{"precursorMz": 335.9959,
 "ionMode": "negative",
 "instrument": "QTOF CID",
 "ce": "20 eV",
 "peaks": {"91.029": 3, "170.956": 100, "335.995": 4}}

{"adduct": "[M-H]-", "formula": "C11H11BrF3N3O", "groups": "urea; pyridine; trifluoromethyl; aryl bromide", "smiles": "C1(NC(=O)Nc2ccncc2Br)(C(F)(F)F)CCC1"}
